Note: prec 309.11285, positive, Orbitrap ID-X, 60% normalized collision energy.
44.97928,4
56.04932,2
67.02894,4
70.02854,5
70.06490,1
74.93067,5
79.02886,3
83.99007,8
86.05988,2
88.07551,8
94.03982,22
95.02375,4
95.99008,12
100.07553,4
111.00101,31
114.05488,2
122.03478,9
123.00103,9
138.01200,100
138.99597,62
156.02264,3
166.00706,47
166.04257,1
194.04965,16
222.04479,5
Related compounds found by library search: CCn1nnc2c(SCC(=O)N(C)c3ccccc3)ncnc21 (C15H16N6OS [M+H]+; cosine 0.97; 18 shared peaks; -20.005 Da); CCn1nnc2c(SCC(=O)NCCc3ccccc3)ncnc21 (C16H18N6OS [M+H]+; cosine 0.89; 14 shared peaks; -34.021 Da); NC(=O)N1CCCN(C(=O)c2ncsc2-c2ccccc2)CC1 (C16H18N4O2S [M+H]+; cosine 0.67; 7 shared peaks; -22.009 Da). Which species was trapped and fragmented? [M+H]+. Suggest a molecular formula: C12H16N6O2S. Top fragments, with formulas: 194.04965 C7H8N5S+; 95.99008 C4H2NS+; 88.07551 C4H10NO+. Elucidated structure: c1(SCC(=O)N2CCOCC2)ncnc2c1nnn2CC.
